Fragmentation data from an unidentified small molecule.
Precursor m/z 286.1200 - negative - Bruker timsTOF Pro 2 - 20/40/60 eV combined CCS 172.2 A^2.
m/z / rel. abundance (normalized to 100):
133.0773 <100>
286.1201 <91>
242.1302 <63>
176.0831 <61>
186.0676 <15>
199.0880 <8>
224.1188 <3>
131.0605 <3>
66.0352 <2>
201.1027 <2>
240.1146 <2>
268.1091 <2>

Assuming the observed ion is [M-H]-, M is 286.1200 + 1.0073 = 287.1273 Da.
Candidates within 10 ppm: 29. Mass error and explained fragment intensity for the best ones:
C7H19ClFN7O2 0.0 ppm, 95%
C15H17N3O3 +1.0 ppm, 97%
C9H18N7O2P +4.6 ppm, 73%
Best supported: C15H17N3O3, mass error +1.0 ppm, RDBE 9.
My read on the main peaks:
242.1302 C14H16N3O-, loss of carbon dioxide (CO2)
224.1188 C14H14N3-, loss of CH2O3
199.0880 C12H11N2O-, loss of C3H5NO2
186.0676 C10H8N3O-, loss of C5H8O2
176.0831 C9H10N3O-, loss of C6H6O2
133.0773 C8H9N2-, loss of C7H7NO3
The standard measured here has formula C15H17N3O3 and structure Cc1nc(C2CC2)ncc1C(=O)NC1CC2(C(=O)O)CC12.
